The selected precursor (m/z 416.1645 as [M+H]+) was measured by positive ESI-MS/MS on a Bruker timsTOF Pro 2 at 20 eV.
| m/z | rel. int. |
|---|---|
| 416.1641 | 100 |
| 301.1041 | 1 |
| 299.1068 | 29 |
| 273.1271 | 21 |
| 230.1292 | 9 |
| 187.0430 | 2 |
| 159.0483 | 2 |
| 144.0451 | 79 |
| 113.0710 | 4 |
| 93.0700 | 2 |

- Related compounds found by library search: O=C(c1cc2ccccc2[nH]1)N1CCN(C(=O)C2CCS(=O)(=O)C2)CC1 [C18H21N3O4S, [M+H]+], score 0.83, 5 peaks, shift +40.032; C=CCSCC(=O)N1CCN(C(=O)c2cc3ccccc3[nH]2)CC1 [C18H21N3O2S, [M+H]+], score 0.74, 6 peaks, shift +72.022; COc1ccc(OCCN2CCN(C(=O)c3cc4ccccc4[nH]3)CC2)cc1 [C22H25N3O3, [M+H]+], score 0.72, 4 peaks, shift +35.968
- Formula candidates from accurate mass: C14H31ClN5O3PS (-0.4 ppm), C21H25N3O4S (+1.6 ppm), C19H30NO5PS (-2.4 ppm), C14H25ClF3N7S (+9.5 ppm); 141 CHNOPSFCl formulas within 10 ppm
- Give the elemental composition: C21H25N3O4S
- What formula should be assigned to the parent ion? C21H26N3O4S+
- Formula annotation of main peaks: 230.1292 C13H16N3O+; 144.0451 C9H6NO+; 113.0710 C5H9N2O+
- Proposed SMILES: c1cccc2[nH]c(C(=O)N3CCN(C(=O)C4CC45CCS(=O)(=O)CC5)CC3)cc12
